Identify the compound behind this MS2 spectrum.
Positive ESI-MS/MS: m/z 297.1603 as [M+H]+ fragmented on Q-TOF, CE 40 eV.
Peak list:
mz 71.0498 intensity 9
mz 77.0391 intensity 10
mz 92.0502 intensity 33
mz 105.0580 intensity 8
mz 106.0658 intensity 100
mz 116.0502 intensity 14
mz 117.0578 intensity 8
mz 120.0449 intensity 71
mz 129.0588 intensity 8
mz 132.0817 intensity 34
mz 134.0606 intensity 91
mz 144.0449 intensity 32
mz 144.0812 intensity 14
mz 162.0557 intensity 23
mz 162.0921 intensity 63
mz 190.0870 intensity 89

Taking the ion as [M+H]+, the neutral mass is 297.1603 - 1.0073 = 296.1530 Da.
formula_candidates=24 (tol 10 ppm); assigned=C18H20N2O2; error=+1.8 ppm; rdbe=10
Breaking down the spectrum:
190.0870 C11H12NO2+, loss of C7H9N
162.0921 C10H12NO+, loss of C8H9NO
162.0557 C9H8NO2+, loss of C9H13N
144.0449 C9H6NO+, loss of C9H15NO
134.0606 C8H8NO+, loss of C10H13NO
132.0817 C9H10N+, loss of C9H11NO2
120.0449 C7H6NO+, loss of C11H15NO
106.0658 C7H8N+, loss of C11H13NO2
92.0502 C6H6N+, loss of C12H15NO2
Likely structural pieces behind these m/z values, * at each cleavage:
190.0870 *C(=O)c1cccc(NC2CCOC2)c1
162.0921 *c1cccc(NC2CCOC2)c1
134.0606 *C(=O)N(C)c1ccccc1
106.0658 *N(C)c1ccccc1
Output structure CN(C(=O)c1cccc(NC2CCOC2)c1)c1ccccc1, formula C18H20N2O2.
